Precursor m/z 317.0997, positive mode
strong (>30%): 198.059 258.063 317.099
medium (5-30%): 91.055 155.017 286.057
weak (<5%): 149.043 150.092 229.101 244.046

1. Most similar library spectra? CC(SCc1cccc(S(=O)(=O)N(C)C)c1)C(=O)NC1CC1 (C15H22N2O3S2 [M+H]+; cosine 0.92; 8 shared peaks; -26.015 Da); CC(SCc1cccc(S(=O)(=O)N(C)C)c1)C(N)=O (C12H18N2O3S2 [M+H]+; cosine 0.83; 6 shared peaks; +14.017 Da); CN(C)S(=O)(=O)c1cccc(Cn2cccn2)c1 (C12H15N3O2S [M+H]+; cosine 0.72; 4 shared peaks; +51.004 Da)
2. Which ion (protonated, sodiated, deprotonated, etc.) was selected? [M+H]+
3. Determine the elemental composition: C13H20N2O3S2
4. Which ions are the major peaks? 286.057 C12H16NO3S2+, 258.063 C11H16NO2S2+, 198.059 C9H12NO2S+, 155.017 C7H7O2S+, 91.055 C7H7+
5. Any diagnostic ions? 91.055 = benzyl/tropylium
6. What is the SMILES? CNC(=O)C(C)SCc1cccc(S(=O)(=O)N(C)C)c1
7. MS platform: Bruker timsTOF Pro 2
8. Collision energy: 20 eV
9. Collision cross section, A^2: 162.9
